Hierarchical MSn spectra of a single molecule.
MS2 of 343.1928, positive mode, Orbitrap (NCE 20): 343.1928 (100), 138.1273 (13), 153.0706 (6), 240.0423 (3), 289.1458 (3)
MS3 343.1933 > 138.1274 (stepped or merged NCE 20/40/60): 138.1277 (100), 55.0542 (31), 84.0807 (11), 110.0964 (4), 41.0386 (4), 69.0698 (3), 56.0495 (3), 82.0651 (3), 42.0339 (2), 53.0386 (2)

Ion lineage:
C19H24FN4O+ -(C10H8FN3O)-> C9H16N+
ADDUCT: [M+H]+
FORMULA: C19H23FN4O
SMILES: O=C(NC1CCN(CC2CC2)CC1)c1ccn(-c2ccc(F)cc2)n1
